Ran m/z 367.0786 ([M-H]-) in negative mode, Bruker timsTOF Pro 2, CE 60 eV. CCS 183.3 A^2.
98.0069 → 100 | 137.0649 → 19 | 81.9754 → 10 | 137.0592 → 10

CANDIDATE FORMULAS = C16H20N2O4S2 (-1.6 ppm), C17H10F2N6O2 (+6.9 ppm), C10H18FN6O4PS (+7.3 ppm), C10H20Cl2F2N4O4 (+7.9 ppm); 151 CHNOPSFCl formulas within 10 ppm
FORMULA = C16H20N2O4S2
SMILES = COc1cc(OC)cc(S(=O)(=O)NC(c2ncc(C)s2)C2CC2)c1
NAME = N-[cyclopropyl(5-methyl-1,3-thiazol-2-yl)methyl]-3,5-dimethoxybenzene-1-sulfonamide
